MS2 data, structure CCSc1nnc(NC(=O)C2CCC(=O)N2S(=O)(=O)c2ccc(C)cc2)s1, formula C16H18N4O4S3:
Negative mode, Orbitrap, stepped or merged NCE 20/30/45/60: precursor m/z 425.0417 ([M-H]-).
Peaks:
57.975; 7
63.962; 8
122.035; 33
155.017; 100
160.000; 4
180.010; 6
241.021; 18
278.060; 16
306.054; 35
335.027; 12
397.046; 5
425.041; 45
